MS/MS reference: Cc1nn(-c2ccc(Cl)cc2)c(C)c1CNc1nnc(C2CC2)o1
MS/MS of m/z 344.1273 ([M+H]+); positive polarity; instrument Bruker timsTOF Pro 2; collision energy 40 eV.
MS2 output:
```text
219.069[100.0] C12H12ClN2+,
178.043[16.4],
143.073[6.7],
262.074[5.8],
183.093[5.2],
152.027[2.9],
184.098[2.9]
```
Collision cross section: 186.8
